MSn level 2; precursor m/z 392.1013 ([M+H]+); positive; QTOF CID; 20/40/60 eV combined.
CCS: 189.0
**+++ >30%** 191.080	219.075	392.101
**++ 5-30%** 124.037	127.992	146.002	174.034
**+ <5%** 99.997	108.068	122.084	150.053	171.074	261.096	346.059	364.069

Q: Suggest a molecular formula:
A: C14H16F3N5O3S
Q: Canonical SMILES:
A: CCOC(=O)c1nnc(NC(=O)Cc2c(C)nn(CC(F)(F)F)c2C)s1
